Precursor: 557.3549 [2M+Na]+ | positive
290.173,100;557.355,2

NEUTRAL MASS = 267.1834
FORMULA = C15H25NO3
FRAGMENTS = 290.173 C15H25NNaO3+
INSTRUMENT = Bruker timsTOF Pro 2
COLLISION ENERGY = stepped 20/40/60 eV
CCS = 241.7
